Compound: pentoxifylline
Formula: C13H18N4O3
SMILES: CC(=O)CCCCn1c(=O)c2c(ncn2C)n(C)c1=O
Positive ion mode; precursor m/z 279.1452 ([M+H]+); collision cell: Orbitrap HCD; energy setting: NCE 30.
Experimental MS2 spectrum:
strong (>30%): 181.0719 99.0803
medium (5-30%): 279.1449 156.0765 138.0661 112.0868 110.0711 43.0178
